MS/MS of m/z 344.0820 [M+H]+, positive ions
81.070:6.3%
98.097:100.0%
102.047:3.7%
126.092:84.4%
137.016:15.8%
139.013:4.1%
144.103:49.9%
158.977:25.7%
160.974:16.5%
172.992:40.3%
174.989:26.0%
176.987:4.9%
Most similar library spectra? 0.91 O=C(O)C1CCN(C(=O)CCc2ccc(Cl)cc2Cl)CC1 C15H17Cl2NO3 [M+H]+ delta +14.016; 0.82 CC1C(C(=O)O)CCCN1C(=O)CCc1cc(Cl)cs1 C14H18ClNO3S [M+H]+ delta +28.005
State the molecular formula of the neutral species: C16H19Cl2NO3
Give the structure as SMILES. C(=O)(CCc1ccc(Cl)c(Cl)c1)N1CC(C(=O)O)CCC1C
Which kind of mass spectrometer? Bruker timsTOF Pro 2
Which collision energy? 40 eV
Collision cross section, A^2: 176.3
